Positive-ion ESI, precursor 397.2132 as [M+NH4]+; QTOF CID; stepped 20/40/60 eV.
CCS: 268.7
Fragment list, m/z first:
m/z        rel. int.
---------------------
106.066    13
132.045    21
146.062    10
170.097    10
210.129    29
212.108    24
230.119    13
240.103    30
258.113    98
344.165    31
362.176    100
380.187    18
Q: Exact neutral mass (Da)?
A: 379.1784
Q: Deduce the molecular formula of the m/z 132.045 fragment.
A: C8H6NO+
Q: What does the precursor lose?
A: H3N (ammonia from the adduct) to 380.187
Q: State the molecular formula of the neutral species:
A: C23H25NO4
Q: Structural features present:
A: carboxylic acid, amide, benzene ring
Q: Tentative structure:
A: c1cccc(CCOCc2cccc(NC(=O)C3CC4(C3)CC4C(=O)O)c2)c1
